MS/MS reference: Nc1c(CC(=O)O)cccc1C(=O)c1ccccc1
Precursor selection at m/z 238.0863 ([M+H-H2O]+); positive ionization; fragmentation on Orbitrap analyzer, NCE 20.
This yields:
105.033|29
160.039|10
210.091|100
238.086|30
